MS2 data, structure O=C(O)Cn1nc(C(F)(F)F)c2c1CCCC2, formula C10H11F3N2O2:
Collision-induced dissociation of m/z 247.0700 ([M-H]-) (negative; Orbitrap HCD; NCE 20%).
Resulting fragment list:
strong (>30%): 68.9952 163.0670 183.0731 201.0637 203.0793 247.0691
medium (5-30%): 143.0609 189.0638 202.0350 215.0428 217.0585
